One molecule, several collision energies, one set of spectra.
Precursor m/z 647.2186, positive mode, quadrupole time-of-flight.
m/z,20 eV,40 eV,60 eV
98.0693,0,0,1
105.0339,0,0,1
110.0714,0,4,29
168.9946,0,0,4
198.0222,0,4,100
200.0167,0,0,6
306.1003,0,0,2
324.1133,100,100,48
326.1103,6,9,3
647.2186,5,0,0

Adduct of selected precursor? [2M+H]+. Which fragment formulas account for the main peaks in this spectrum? 198.0222 C8H8NO3S+; 110.0714 C5H8N3+. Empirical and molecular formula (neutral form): C13H17N5O3S. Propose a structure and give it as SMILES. CCn1cnnc1CNC(=O)c1cccc(S(=O)(=O)NC)c1.
